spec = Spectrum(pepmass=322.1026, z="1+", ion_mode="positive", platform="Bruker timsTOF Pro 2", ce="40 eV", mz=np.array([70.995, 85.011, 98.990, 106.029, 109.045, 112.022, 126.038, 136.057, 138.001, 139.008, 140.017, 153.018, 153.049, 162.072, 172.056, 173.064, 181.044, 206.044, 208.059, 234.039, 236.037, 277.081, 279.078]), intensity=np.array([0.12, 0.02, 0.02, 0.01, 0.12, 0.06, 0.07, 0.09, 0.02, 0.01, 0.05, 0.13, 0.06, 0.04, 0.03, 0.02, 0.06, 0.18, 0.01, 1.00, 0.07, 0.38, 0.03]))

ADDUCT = [M+H]+
NEUTRAL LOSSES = CH3NO (formamide (or NH3 + CO)) to 277.081
FORMULA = C15H16FN3O2S
SMILES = Cc1nc(Cc2ccc(F)cc2)sc1C(=O)NC(C)C(N)=O
NAME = 2-({2-[(4-fluorophenyl)methyl]-4-methyl-1,3-thiazol-5-yl}formamido)propanamide
